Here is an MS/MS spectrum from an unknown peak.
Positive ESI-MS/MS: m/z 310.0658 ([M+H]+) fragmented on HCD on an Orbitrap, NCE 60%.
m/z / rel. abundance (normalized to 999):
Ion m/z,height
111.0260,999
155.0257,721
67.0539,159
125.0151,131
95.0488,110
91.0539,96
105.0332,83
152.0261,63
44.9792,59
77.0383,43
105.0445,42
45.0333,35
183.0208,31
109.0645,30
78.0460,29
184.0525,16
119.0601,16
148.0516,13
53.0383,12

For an [M+H]+ ion, the uncharged species has mass 310.0658 - 1.0073 = 309.0585 Da.
Considering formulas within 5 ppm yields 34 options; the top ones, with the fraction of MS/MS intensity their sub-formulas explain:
C14H16NO3PS -1.1 ppm, 98%
C15H16ClNO2S -1.6 ppm, 98%
C10H13F2N3O4S -3.1 ppm, 100%
C8H13ClFN7OS +3.4 ppm, 100%
C10H13F2N3O4S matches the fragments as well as C15H16ClNO2S; still, the formula is C15H16ClNO2S (-1.6 ppm, RDBE 8).
What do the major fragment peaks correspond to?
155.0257 C8H8ClO+, loss of C7H9NOS
152.0261 C8H7ClN+, loss of C7H10O2S
125.0151 C7H6Cl+, loss of C8H11NO2S; chlorobenzyl
111.0260 C6H7S+, loss of C9H10ClNO2
91.0539 C7H7+, loss of C8H10ClNO2S; benzyl/tropylium
77.0383 C6H5+, loss of C9H12ClNO2S; phenyl
45.0333 C2H5O+, loss of C13H12ClNOS
Fragment-to-structure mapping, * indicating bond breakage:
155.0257 *C(=O)C(*)c1ccccc1Cl
152.0261 *CNC(*)c1ccccc1Cl
125.0151 *C(*)c1ccccc1Cl
111.0260 *CCc1cccs1
Annotation: COC(=O)C(NCCc1cccs1)c1ccccc1Cl, C15H16ClNO2S
